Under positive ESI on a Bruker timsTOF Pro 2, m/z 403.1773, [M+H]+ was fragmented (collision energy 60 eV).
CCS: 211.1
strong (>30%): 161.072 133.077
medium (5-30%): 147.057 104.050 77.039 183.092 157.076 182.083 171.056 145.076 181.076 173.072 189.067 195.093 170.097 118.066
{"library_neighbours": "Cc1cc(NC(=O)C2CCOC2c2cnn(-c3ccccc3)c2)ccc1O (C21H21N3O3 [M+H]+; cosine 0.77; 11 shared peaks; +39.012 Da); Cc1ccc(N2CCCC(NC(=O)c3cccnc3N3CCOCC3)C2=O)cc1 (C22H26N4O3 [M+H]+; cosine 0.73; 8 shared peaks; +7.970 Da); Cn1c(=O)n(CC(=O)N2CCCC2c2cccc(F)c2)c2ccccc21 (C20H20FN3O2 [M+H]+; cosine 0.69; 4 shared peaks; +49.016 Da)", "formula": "C23H22N4O3", "fragments": "161.072 C9H9N2O+, 147.057 C8H7N2O+, 133.077 C8H9N2+, 104.050 C7H6N+, 77.039 C6H5+", "smiles": "O=C1CCc2cc(NC(=O)C3CCOC3c3cnn(-c4ccccc4)c3)ccc2N1"}
